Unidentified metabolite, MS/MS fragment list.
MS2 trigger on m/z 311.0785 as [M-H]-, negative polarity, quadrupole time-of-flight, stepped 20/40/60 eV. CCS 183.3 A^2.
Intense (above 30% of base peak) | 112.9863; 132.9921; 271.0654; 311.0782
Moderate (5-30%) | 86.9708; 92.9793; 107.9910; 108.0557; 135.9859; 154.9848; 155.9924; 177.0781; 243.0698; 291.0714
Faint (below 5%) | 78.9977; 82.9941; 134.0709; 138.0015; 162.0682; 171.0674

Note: [M-H]- assumed; M = 311.0785 + 1.0073 = 312.0858 Da.
formula_candidates=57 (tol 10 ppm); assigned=C13H14F2N4OS; error=+0.4 ppm; rdbe=8
So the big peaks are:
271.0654 C13H11N4OS-, loss of F2H2
135.9859 C6H2NOS-, loss of C7H11F2N3
132.9921 C5H3F2S-, loss of C8H10N4O
112.9863 C5H2FS-, loss of C8H11FN4O
92.9793 C5HS-, loss of C8H12F2N4O
Fragment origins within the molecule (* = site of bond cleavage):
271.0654 *C(*)c1sccc1C(=O)NC1CCc2nc(C)nn2C1
132.9921 *c1ccsc1C(F)F
Our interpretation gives 2-(difluoromethyl)-N-{2-methyl-5H,6H,7H,8H-[1,2,4]triazolo[1,5-a]pyridin-6-yl}thiophene-3-carboxamide (C13H14F2N4OS): Cc1nc2n(n1)CC(NC(=O)c1ccsc1C(F)F)CC2
